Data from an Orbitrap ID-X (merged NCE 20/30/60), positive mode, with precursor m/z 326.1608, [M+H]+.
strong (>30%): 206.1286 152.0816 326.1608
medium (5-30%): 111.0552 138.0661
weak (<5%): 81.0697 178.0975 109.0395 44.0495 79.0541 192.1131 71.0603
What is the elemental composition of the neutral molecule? C17H19N5O2
What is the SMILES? COc1cc(N2CCCC(COc3cc(C#N)ccn3)C2)ncn1
